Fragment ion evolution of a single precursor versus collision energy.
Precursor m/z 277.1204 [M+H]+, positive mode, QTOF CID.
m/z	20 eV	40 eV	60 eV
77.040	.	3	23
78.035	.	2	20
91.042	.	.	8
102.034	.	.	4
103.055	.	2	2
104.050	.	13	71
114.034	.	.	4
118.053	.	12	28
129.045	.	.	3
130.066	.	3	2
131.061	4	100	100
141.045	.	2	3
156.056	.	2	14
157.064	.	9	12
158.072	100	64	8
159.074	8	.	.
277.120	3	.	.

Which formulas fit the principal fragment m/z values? 158.072 C9H8N3+, 157.064 C9H7N3+, 156.056 C9H6N3+, 78.035 C5H4N+, 77.040 C6H5+. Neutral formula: C15H12N6. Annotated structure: N#Cc1cccnc1NCc1cccnc1-n1cccn1.
